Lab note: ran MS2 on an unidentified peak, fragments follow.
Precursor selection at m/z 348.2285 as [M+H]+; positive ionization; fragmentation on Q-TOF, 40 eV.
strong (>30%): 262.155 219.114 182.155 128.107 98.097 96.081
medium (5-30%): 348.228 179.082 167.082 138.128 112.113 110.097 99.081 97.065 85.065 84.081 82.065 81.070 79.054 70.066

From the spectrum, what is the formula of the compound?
C19H29N3O3
2D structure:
CC1OCCC1CN1CCC(Oc2ccc(C(=O)N(C)C)cn2)CC1
